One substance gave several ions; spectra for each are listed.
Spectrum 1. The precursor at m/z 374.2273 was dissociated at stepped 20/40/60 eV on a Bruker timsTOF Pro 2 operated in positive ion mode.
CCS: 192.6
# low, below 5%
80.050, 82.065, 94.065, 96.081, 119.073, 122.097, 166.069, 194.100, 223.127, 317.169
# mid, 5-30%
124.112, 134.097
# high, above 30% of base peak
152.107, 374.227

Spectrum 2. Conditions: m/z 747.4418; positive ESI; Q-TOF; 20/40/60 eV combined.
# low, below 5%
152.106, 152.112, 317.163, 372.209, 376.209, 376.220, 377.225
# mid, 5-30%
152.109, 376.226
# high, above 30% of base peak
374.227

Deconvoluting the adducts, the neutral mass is 373.2200 from 374.2273 as [M+H]+, 373.2173 from 747.4418 as [2M+H]+.
Write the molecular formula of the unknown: C21H31N3OS. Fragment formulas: from the [2M+H]+ precursor, 374.227 C21H32N3OS+. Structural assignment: O=C(C1CCN(C2CC2)CC1)N1CCCC(c2nc3c(s2)CCCC3)C1.
